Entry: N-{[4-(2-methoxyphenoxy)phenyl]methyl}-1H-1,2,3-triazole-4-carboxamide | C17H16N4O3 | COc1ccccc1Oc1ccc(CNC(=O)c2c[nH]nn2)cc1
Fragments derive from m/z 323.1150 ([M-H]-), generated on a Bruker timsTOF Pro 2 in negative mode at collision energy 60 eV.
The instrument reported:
65.998(6%), 68.025(25%) <C2H2N3->, 90.035(6%) <C6H4N->, 93.025(5%), 108.022(100%) <C4H2N3O->, 109.030(28%) <C6H5O2->, 118.029(39%) <C7H4NO->, 120.044(68%) <C7H6NO->, 123.045(24%) <C7H7O2->, 130.053(3%), 131.038(4%), 144.045(16%), 159.057(27%), 160.038(2%), 211.059(7%), 212.072(10%) <C13H10NO2->
